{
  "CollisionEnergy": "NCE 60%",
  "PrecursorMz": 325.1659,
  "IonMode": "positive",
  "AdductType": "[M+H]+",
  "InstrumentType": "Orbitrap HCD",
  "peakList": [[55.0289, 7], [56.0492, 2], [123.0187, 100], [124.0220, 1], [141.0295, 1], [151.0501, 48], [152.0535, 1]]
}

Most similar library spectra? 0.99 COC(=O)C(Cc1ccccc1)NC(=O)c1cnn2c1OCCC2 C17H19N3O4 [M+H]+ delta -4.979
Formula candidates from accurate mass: C18H20N4O2 (0.0 ppm), C10H22ClFN8O (-0.9 ppm), C18H28OS2 (+1.4 ppm), C10H24N6O4S (+2.0 ppm), C11H20N10S (-2.1 ppm); 18 CHNOPSFCl formulas within 5 ppm
Elemental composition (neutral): C18H20N4O2
Elemental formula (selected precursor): C18H21N4O2+
Assign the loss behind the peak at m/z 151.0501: C11H14N2
Please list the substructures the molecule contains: amide, aniline nitrogen, benzene ring, pyrazole
Elucidated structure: c1ccc2c(c1)N(C1CC1)CCN2C(=O)c1cnn2c1OCCC2
